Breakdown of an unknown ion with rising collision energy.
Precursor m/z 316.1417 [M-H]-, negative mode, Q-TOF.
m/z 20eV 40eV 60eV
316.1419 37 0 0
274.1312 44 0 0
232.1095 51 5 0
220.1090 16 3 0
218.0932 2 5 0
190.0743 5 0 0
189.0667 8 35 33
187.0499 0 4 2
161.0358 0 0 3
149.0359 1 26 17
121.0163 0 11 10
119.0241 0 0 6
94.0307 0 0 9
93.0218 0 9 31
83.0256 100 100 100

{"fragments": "274.1312 C13H16N5O2-, 232.1095 C12H14N3O2-, 220.1090 C11H14N3O2-, 189.0667 C10H9N2O2-, 149.0359 C7H5N2O2-, 83.0256 C3H3N2O-", "formula": "C15H19N5O3", "smiles": "Cc1nc(CN(C)C2CCN(C(=O)c3ccc(O)nc3)C2)no1", "name": "5-(3-{methyl[(5-methyl-1,2,4-oxadiazol-3-yl)methyl]amino}pyrrolidine-1-carbonyl)pyridin-2-ol"}
